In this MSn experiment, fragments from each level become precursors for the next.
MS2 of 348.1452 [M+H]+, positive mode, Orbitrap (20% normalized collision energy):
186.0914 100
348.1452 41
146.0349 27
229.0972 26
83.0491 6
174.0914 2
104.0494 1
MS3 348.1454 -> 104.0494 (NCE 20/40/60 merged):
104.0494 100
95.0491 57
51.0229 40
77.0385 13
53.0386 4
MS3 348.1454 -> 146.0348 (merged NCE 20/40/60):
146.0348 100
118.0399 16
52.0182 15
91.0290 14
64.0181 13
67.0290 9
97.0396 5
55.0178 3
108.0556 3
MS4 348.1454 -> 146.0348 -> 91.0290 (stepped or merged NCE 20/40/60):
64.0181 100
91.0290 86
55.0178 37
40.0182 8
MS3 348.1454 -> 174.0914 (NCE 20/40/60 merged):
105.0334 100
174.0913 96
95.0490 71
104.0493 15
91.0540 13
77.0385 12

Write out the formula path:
C19H18N5O2+ -(C12H14N2O)-> C7H4N3O+ -(C2HNO)-> C5H3N2+
C19H18N5O2+ -(C8H6N4O)-> C11H12NO+
- what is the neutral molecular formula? C19H17N5O2
- Structure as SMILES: Cc1oc(-c2ccccc2)nc1CCNC(=O)c1cnn2ccncc12
